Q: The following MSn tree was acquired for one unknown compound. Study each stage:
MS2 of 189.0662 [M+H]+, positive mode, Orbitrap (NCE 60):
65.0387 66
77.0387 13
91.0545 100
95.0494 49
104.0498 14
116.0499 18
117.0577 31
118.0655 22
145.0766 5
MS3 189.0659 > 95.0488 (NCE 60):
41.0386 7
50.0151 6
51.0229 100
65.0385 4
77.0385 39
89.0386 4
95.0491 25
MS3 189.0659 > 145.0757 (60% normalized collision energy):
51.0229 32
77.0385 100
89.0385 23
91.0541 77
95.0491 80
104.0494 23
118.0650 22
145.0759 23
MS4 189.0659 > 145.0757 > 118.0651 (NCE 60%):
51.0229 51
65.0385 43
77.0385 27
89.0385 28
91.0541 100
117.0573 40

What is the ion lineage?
C10H9N2O2+ -(C4H2N2O)-> C6H7O+
C10H9N2O2+ -(CO2)-> C9H9N2+ -(CHN)-> C8H8N+
formula: C10H8N2O2
smiles: O=C(O)c1ccc(-n2cccn2)cc1
name: 4-(1H-Pyrazol-1-yl)benzoic acid
